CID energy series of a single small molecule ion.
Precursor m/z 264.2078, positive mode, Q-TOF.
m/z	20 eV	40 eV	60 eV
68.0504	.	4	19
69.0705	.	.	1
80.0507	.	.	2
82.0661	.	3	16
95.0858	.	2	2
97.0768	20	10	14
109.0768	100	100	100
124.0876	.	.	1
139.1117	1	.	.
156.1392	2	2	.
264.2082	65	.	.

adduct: [M+H]+
fragments: 109.0768 C6H9N2+, 97.0768 C5H9N2+, 82.0661 C5H8N+, 68.0504 C4H6N+
formula: C15H25N3O
smiles: Cc1n[nH]c(C)c1CNC(=O)CC1CCCCC1C
name: N-[(3,5-dimethyl-1H-pyrazol-4-yl)methyl]-2-(2-methylcyclohexyl)acetamide
